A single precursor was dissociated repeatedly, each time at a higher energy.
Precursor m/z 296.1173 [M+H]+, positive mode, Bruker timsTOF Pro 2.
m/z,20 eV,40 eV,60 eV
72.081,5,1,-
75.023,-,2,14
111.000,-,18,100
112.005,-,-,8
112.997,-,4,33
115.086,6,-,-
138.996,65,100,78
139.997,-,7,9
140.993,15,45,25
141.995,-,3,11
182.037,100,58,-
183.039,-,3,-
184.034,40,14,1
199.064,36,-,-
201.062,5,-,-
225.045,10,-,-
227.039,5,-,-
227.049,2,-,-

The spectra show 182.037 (C9H9ClNO+) as the strongest signal at low energy, with 111.000 (C6H4Cl+) taking its place at high energy.
- What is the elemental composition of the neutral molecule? C14H18ClN3O2
- Structure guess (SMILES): O=C(NCCNC(=O)c1ccc(Cl)cc1)NCC1CC1
- Library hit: 4-chloro-N-(2-{[(cyclopropylmethyl)carbamoyl]amino}ethyl)benzamide
